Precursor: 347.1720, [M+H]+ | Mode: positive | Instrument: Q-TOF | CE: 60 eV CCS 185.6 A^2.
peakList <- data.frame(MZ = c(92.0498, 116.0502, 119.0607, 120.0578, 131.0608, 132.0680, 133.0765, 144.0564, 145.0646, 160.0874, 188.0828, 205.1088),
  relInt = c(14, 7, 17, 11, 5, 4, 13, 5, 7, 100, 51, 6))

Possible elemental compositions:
C17H22N4O4 (+1.8 ppm), C16H26O8 (+5.6 ppm), C14H28F2O5S (+6.3 ppm); 53 CHNOPSFCl formulas within 10 ppm
What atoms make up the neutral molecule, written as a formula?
C17H22N4O4
What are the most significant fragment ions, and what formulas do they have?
205.1088 C10H13N4O+, 188.0828 C10H10N3O+, 160.0874 C9H10N3+, 144.0564 C8H6N3+, 131.0608 C8H7N2+, 92.0498 C6H6N+
Canonical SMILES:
Cc1nc2c(cc1C(=O)NC1(CC(=O)O)CCOCC1)c(C)nn2C
